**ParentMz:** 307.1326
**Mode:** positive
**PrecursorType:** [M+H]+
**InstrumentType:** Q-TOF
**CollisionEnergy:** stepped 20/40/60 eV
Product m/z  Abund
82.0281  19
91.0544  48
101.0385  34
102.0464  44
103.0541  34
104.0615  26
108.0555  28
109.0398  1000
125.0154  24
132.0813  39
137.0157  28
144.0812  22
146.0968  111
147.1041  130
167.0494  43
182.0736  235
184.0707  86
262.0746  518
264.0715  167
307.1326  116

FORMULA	C15H19ClN4O
NAME	N-[1-(4-chlorophenyl)-2-(dimethylamino)ethyl]-1-methyl-1H-pyrazole-4-carboxamide
SMILES	CN(C)CC(NC(=O)c1cnn(C)c1)c1ccc(Cl)cc1
